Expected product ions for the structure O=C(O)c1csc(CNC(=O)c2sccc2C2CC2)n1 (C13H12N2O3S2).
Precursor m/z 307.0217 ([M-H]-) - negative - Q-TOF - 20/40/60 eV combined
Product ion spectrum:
307.021 27 C13H11N2O3S2-
263.032 999 C12H11N2OS2-
247.002 20 C11H7N2OS2-
229.045 49
222.006 348
190.033 96
123.027 29 C7H7S-
113.017 47 C4H5N2S-
112.009 42
111.002 37 C4H3N2S-
71.992 52
70.983 27
CCS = 169.3
